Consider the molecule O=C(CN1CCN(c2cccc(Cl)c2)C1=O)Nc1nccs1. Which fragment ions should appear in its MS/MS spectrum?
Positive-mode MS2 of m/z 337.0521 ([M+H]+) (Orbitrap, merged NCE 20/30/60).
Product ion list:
- s (above 30% of base peak): 209.048 / 237.043
- m (5-30%): 56.049 / 337.052
- w (below 5%): 138.010 / 152.026 / 164.026 / 181.053
